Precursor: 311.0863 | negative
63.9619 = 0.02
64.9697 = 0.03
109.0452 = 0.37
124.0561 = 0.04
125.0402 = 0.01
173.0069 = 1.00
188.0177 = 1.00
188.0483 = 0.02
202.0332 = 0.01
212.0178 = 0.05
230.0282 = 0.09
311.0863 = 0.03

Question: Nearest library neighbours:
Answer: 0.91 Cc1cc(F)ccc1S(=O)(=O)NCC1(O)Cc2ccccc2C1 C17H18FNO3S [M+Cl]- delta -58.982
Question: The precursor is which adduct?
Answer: [M-H]-
Question: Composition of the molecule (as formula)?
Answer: C14H17FN2O3S
Question: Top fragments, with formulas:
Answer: 109.0452 C7H6F-
Question: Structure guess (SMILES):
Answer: c1ccn(C)c1C(O)CNS(=O)(=O)c1ccc(F)cc1C
Question: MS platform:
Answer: Orbitrap ID-X
Question: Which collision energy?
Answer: 45% (normalized)
